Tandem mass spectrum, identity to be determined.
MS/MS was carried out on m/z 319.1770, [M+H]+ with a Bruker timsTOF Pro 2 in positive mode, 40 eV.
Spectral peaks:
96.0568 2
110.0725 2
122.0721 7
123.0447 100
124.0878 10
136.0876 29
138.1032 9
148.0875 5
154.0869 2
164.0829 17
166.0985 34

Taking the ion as [M+H]+, the neutral mass is 319.1770 - 1.0073 = 318.1697 Da.
Got 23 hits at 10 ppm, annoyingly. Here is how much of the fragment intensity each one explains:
C9H22N10OS -0.5 ppm, 100%
C16H22N4O3 +1.7 ppm, 100%
C14H27N2O4P -3.5 ppm, 100%
C10H23N8O2P +4.9 ppm, 100%
C9H19FN10O2 +6.5 ppm, 100%
Parsimony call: C16H22N4O3 (+1.7 ppm, RDBE 8) beats C9H22N10OS, which covers the fragments equally but needs more heteroatom kinds.
Fragment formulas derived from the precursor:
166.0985 C8H12N3O+, loss of C8H11NO2
164.0829 C8H10N3O+, loss of C8H13NO2
148.0875 C8H10N3+, loss of C8H13NO3
138.1032 C7H12N3+, loss of C9H11NO3
136.0876 C7H10N3+, loss of C9H13NO3
124.0878 C6H10N3+, loss of C10H13NO3
123.0447 C7H7O2+, loss of C9H16N4O
122.0721 C6H8N3+, loss of C10H15NO3
The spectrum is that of N,4,5-trimethyl-N-{[(2S,3S)-3-(3-methyl-1H-1,2,4-triazol-5-yl)oxolan-2-yl]methyl}furan-2-carboxamide, C16H22N4O3, SMILES Cc1n[nH]c(C2CCOC2CN(C)C(=O)c2cc(C)c(C)o2)n1.
